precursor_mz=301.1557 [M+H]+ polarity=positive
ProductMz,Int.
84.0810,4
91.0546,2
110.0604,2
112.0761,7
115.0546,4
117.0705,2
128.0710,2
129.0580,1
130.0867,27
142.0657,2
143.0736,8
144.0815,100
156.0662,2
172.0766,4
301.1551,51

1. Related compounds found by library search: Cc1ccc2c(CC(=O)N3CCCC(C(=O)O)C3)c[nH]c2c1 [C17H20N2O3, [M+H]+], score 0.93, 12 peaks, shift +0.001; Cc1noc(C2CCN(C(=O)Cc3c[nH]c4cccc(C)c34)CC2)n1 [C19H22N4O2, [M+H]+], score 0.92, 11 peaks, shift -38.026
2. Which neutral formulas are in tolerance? C9H22ClFN6O2 (+2.5 ppm), C17H20N2O3 (+3.4 ppm), C13H26ClFO4 (-6.5 ppm), C12H26F2N2S2 (-7.1 ppm), C22H20O (-10.0 ppm); 32 CHNOPSFCl formulas within 10 ppm
3. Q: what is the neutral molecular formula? C17H20N2O3
4. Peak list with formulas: 144.0815 C10H10N+; 143.0736 C10H9N+; 130.0867 C6H12NO2+; 112.0761 C6H10NO+; 84.0810 C5H10N+
5. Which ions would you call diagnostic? 84.0810 = tetrahydropyridinium (piperidine type)
6. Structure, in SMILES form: Cc1cccc2[nH]cc(CC(=O)N3CCC(C(=O)O)CC3)c12
7. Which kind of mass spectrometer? Bruker timsTOF Pro 2
8. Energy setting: stepped 20/40/60 eV
9. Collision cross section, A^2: 171.7
